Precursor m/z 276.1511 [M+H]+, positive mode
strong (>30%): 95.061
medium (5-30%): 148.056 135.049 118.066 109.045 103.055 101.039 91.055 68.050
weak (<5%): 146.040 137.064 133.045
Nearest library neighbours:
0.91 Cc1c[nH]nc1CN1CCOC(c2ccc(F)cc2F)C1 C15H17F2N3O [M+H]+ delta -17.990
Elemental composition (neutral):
C15H18FN3O
Putative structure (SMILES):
Cc1c[nH]nc1CN1CCOC(c2ccccc2F)C1
Which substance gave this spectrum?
2-(2-fluorophenyl)-4-[(4-methyl-1H-pyrazol-3-yl)methyl]morpholine
Instrument:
Bruker timsTOF Pro 2
Energy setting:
60 eV
Collision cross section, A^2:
163.6
